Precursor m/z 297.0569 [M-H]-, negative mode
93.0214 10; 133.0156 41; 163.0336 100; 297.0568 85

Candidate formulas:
C13H10N6OS (+1.7 ppm), C9H10N6O6 (-6.7 ppm), C10H16FO7P (+8.1 ppm), C15H8F2N4O (-8.2 ppm); 60 CHNOPSFCl formulas within 10 ppm
Empirical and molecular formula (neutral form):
C13H10N6OS
What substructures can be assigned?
amide, nitrile, benzene ring, thiazole
SMILES:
Cc1ccc2nc(NC(=O)Cn3cnc(C#N)n3)sc2c1
Which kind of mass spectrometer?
Bruker timsTOF Pro 2
CE:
20 eV
CCS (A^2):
168.1
